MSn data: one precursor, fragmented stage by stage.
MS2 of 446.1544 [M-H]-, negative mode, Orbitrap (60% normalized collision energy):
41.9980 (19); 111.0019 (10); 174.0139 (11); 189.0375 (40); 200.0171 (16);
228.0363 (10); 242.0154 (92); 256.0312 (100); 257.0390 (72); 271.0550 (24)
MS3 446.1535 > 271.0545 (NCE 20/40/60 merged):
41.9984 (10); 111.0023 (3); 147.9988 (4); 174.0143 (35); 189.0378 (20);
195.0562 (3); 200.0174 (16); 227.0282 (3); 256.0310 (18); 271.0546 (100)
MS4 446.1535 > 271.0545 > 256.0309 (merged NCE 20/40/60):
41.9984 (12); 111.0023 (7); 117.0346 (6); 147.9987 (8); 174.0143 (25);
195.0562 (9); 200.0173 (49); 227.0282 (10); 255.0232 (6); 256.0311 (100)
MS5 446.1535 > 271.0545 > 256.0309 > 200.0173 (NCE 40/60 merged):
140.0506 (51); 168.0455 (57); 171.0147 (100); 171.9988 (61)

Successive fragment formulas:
C25H24N3O3S- -(C11H13NO)-> C14H11N2O2S- -(CH3)-> C13H8N2O2S-
Question: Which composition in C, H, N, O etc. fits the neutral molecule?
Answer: C25H25N3O3S
Question: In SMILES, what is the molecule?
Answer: CCc1cccc(CC)c1NC(=O)Cn1cnc2scc(-c3ccc(OC)cc3)c2c1=O
